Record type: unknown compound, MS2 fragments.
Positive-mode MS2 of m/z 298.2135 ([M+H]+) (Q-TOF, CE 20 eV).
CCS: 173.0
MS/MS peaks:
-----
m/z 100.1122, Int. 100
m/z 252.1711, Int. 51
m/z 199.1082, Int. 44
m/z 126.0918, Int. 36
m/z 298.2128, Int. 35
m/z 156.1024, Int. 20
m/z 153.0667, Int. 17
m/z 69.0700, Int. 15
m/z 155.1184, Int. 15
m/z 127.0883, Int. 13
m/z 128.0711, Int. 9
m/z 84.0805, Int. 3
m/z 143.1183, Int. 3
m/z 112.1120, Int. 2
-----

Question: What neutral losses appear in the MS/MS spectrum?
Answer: C2H6O (ethanol) to 252.1711
Question: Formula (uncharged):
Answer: C15H27N3O3
Question: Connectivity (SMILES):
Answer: CCOC(=O)N1CCC(NC(=O)N(C)CC2CCC2)CC1
